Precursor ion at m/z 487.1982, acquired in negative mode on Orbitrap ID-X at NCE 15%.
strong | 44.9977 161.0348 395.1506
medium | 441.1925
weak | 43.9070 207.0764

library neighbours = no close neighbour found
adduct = [M+HCOO]-
neutral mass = 442.2005
formula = C26H26N4O3
fragments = 441.1925 C26H25N4O3-, 395.1506 C24H19N4O2-, 44.9977 CHO2-
neutral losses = CH2O2 (formic acid from the adduct) to 441.1925
groups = ester; urea; benzene ring; pyridine; indole
smiles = CCOC(=O)c1ccccc1NC(=O)NCC(c1cccnc1)c1cn(C)c2ccccc12
name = ETHYL 2-({[2-(1-METHYL-1H-INDOL-3-YL)-2-(PYRIDIN-3-YL)ETHYL]CARBAMOYL}AMINO)BENZOATE
